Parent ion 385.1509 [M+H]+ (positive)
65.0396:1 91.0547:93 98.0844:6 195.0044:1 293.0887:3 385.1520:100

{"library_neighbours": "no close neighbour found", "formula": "C17H22F2N4O2S", "fragments": "293.0887 C10H15F2N4O2S+, 98.0844 C5H10N2+, 91.0547 C7H7+", "groups": "tertiary amine, sulfonamide, benzene ring, pyrazole", "smiles": "c1ccc(CN2CCCN(S(=O)(=O)c3cnn(CC(F)F)c3)CC2)cc1", "instrument": "Bruker timsTOF Pro 2", "collision_energy": "20/40/60 eV combined", "ccs": "186.0"}
